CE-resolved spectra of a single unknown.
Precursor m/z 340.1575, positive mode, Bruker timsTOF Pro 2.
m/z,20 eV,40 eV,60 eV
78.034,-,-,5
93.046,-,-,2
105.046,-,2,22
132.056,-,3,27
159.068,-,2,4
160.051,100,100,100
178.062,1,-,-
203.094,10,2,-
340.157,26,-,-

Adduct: [M+H]+
Formula: C18H18FN5O
Smiles: Cc1ccn2ncc(C(=O)N3CCNCC3c3cccc(F)c3)c2n1
